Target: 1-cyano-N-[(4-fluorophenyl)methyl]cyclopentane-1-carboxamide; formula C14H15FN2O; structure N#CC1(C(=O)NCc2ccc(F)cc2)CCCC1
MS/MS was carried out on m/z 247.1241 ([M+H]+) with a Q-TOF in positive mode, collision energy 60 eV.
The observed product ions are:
109.0463; 999 <C7H6F+>
83.0292; 984
67.0556; 62 <C5H7+>
63.0221; 56 <C5H3+>
89.0391; 56 <C7H5+>
96.0815; 52 <C6H10N+>
166.0792; 52
90.0451; 37 <C7H6+>
80.0494; 29 <C5H6N+>
CCS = 158.4
